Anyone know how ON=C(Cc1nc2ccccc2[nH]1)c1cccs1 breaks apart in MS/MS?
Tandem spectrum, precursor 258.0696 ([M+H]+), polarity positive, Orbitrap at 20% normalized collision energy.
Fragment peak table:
strong (>30%): 131.0597 [C8H7N2+] 258.0689 [C13H12N3OS+] 240.0585 [C13H10N3S+]
medium (5-30%): 241.0662 [C13H11N3S+]
weak (<5%): 213.0475
